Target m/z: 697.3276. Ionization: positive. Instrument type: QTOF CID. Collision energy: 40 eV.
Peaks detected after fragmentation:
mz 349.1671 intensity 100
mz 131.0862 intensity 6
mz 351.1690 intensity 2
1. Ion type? [2M+H]+
2. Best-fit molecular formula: C20H20N4O2
3. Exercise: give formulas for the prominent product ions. 349.1671 C20H21N4O2+, 131.0862 C10H11+
4. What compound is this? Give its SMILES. O=C(COc1cccc(-n2cncn2)c1)NC1(c2ccccc2)CCC1
5. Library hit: N-(1-phenylcyclobutyl)-2-[3-(1H-1,2,4-triazol-1-yl)phenoxy]acetamide
